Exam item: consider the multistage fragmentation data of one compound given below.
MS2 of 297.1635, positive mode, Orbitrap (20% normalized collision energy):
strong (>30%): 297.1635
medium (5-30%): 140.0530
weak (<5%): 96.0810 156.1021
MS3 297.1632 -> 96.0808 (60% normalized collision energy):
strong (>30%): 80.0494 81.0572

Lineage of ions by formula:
C15H25N2O2S+ -(C9H15NO2S)-> C6H10N+
- Precursor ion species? [M+H]+
- What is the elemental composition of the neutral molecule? C15H24N2O2S
- What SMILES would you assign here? CC(C)c1nc(CN2CCCC(CCC(=O)O)C2)cs1
- Any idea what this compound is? 3-(1-{[2-(propan-2-yl)-1,3-thiazol-4-yl]methyl}piperidin-3-yl)propanoic acid
